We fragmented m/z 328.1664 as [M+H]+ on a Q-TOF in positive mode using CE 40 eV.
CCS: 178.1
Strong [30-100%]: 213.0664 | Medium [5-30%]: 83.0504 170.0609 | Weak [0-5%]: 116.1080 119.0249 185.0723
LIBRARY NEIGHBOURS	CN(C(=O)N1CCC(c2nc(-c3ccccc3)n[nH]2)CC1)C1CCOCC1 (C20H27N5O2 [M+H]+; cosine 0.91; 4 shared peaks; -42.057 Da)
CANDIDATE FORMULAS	C18H21N3O3 (+2.5 ppm), C14H25F3NO2P (+5.0 ppm), C15H25N3O3S (-7.8 ppm); 36 CHNOPSFCl formulas within 10 ppm
FORMULA	C18H21N3O3
PRECURSOR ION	C18H22N3O3+
GROUPS	urea; benzene ring; pyridine
SMILES	CN(CC1CCOC1)C(=O)Nc1cccc(Oc2ccccc2)n1
